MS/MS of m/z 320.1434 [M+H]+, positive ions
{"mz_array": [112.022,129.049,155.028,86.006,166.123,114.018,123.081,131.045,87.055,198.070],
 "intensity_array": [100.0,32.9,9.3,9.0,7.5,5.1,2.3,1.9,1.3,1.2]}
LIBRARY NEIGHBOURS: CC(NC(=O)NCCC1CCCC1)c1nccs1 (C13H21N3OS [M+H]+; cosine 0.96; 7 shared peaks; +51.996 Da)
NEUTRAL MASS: 319.1354
CANDIDATE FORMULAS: C16H21N3O2S (+2.1 ppm), C13H19F6NO (-3.0 ppm), C15H23ClFNO3 (+3.4 ppm), C10H21ClF3N5O (-8.0 ppm), C9H22FN3O8 (-9.3 ppm); 43 CHNOPSFCl formulas within 10 ppm
FORMULA: C16H21N3O2S
FRAGMENTS: 155.028 C6H7N2OS+, 129.049 C5H9N2S+, 112.022 C5H6NS+
SMILES: Cc1cc(C)cc(OCCNC(=O)NC(C)c2nccs2)c1
INSTRUMENT: Bruker timsTOF Pro 2
COLLISION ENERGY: stepped 20/40/60 eV
CCS: 175.1
